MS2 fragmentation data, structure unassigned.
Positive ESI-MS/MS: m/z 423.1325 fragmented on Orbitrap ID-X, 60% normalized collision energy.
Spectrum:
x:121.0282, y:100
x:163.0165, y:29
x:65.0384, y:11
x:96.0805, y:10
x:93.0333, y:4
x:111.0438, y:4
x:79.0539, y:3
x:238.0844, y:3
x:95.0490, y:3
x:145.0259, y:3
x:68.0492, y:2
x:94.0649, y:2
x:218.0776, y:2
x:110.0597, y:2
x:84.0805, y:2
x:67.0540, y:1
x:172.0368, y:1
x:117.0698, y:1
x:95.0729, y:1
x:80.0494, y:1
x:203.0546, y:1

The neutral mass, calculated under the [M+H]+ assumption, is 423.1325 - 1.0073 = 422.1252 Da.
Filtering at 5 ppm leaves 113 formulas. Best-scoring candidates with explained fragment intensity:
C19H15FN8O3 +0.3 ppm, 100%
C21H18F4N2O3 -0.3 ppm, 100%
C16H24FN2O8P -0.5 ppm, 100%
C12H20F5N6O3P -0.6 ppm, 100%
C12H23N8O5PS +0.6 ppm, 100%
Product-ion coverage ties C21H18F4N2O3 with C19H15FN8O3; formula assigned as C21H18F4N2O3 (-0.3 ppm, RDBE 12).
Fragments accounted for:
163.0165 C7H3F4+, loss of C14H16N2O3
121.0282 C7H5O2+, loss of C14H14F4N2O
96.0805 C6H10N+, loss of C15H9F4NO3
93.0333 C6H5O+, loss of C15H14F4N2O2
65.0384 C5H5+, loss of C16H14F4N2O3
This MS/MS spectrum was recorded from O=C1NCC2(CCN(C(=O)C(F)(F)c3cc(F)cc(F)c3)CC2)Oc2ccccc21, which has the formula C21H18F4N2O3.
